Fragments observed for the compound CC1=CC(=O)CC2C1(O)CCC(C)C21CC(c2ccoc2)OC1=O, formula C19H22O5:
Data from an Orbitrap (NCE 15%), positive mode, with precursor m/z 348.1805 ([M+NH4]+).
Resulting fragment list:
# Product m/z,relative abundance,Ion
173.117,2,
179.071,2,C10H11O3+
217.123,29,C14H17O2+
245.118,14,C15H17O3+
267.138,16,C18H19O2+
285.149,4,C18H21O3+
313.144,33,C19H21O4+
331.154,100,C19H23O5+
